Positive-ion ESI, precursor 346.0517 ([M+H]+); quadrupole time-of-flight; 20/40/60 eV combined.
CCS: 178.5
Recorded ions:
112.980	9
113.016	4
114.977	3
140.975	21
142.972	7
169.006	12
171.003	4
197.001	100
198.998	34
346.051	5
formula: C14H16ClNO5S
groups: amide, benzene ring, aryl chloride
smiles: O=C(NCC1CCS(=O)(=O)C1)c1cc(Cl)c2c(c1)OCCO2
